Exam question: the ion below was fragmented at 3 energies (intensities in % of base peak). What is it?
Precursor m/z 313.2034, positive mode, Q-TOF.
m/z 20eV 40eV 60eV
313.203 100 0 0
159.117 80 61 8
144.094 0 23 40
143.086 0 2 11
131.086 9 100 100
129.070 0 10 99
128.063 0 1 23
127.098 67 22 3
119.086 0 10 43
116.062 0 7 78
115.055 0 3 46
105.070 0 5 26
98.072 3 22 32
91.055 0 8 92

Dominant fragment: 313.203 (C18H25N4O+) at low energy, 131.086 (C10H11+) at high energy.
ADDUCT: [M+H]+
FRAGMENTS: 159.117 C12H15+; 144.094 C11H12+; 143.086 C11H11+; 131.086 C10H11+; 129.070 C10H9+; 128.063 C10H8+; 127.098 C5H11N4+; 119.086 C9H11+
FORMULA: C18H24N4O
SMILES: CCn1cnnc1CNC(=O)C1(c2cc(C)cc(C)c2)CCC1
NAME: 1-(3,5-dimethylphenyl)-N-[(4-ethyl-4H-1,2,4-triazol-3-yl)methyl]cyclobutane-1-carboxamide
